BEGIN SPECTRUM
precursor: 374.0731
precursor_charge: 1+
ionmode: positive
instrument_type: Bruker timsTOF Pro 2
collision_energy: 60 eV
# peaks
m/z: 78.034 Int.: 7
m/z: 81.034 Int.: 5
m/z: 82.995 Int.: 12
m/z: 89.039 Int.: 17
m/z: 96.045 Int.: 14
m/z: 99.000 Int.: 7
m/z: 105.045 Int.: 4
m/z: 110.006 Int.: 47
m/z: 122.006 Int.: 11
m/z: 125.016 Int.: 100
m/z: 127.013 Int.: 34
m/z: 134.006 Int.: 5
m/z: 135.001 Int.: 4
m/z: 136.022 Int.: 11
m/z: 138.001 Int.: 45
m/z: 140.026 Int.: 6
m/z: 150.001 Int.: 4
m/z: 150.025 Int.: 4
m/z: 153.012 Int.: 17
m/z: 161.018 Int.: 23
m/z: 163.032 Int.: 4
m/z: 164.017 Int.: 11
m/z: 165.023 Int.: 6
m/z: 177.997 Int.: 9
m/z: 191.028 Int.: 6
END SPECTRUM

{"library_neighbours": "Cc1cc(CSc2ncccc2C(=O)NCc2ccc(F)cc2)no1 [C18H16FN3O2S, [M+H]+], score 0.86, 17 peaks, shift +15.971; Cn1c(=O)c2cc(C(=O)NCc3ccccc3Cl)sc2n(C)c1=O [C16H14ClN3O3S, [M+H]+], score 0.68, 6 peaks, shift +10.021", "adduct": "[M+H]+", "neutral_mass": "373.0652", "formula": "C18H16ClN3O2S", "groups": "amide, thioether, benzene ring, pyridine, aryl chloride", "smiles": "Cc1cc(CSc2ncccc2C(=O)NCc2cccc(Cl)c2)no1"}
